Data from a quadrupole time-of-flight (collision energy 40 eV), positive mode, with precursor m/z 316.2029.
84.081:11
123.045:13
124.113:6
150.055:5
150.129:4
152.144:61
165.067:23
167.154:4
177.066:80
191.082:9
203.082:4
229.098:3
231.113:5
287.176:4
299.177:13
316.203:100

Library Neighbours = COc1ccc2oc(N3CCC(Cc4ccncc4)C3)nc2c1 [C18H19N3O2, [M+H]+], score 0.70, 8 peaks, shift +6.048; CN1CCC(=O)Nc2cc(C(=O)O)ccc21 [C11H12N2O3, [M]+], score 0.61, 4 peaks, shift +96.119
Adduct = [M+H]+
Formula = C18H25N3O2
Fragments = 299.177 C18H23N2O2+, 177.066 C9H9N2O2+, 165.067 C8H9N2O2+, 152.144 C10H18N+, 84.081 C5H10N+
Neutral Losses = H3N (ammonia) to 299.177
Diagnostic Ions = 84.081 = tetrahydropyridinium (piperidine type)
Groups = methoxy; secondary amine; benzene ring; piperidine
Smiles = COc1ccc2oc(N3CCC(C4CCCNC4)CC3)nc2c1
